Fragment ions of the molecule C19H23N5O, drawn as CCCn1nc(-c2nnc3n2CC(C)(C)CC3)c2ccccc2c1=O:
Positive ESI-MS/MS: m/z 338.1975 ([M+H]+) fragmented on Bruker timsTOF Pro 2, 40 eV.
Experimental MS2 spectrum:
171.0561 24
198.0674 245
199.0769 54
212.0829 27
227.0811 152
240.0916 219
254.1053 143
269.1285 127
281.1382 24
282.1361 120
296.1508 814
338.1978 999
CCS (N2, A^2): 184.0
